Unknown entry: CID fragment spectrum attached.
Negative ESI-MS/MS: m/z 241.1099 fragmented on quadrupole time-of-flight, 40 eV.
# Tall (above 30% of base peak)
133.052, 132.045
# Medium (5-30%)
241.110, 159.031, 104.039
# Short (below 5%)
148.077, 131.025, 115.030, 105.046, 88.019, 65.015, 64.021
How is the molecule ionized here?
[M-H]-
Assigned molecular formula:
C13H14N4O
Any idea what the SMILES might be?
c1cc2[nH]nnc2cc1NC(=O)C1C2CCCC21
